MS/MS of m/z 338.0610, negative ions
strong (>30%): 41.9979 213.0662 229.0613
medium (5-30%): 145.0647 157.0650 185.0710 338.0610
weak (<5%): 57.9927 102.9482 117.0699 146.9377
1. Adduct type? [M-H]-
2. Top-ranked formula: C17H13N3O3S
3. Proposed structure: Cc1ccc2c(C)c(C(=O)Nc3nonc3-c3cccs3)oc2c1
4. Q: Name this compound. 3,6-dimethyl-N-[4-(2-thienyl)-1,2,5-oxadiazol-3-yl]-1-benzofuran-2-carboxamide
5. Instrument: Orbitrap ID-X
6. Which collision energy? stepped or merged NCE 20/30/60
